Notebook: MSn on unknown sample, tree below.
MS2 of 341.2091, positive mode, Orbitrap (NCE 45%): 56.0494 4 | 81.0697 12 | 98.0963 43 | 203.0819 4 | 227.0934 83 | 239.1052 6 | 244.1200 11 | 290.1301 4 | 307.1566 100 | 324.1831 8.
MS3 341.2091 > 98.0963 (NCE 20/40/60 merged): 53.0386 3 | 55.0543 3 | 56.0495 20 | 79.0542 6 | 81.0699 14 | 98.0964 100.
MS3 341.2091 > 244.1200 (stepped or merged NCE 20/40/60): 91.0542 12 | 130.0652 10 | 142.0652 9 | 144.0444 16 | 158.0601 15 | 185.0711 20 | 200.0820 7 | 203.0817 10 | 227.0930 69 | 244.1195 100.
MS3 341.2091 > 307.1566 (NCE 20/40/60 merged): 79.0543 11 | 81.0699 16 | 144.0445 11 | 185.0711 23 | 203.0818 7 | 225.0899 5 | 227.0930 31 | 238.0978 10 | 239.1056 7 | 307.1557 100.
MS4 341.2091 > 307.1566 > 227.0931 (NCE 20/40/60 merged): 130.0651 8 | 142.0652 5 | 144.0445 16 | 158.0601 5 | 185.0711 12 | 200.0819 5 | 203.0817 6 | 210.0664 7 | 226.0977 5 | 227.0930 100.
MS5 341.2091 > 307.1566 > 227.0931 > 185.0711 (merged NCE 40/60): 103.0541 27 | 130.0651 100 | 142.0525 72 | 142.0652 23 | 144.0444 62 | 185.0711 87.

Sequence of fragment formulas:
C18H25N6O+ -(C12H13N5O)-> C6H12N+
C18H25N6O+ -(C6H11N)-> C12H14N5O+
C18H25N6O+ -(H6N2)-> C18H19N4O+ -(C6H8)-> C12H11N4O+ -(CH2N2)-> C11H9N2O+
Anyone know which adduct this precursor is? [M+H]+
Formula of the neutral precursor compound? C18H24N6O
Identify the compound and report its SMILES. Cc1cccc(Nc2nc(NC3CCCCC3N)ncc2C(N)=O)c1
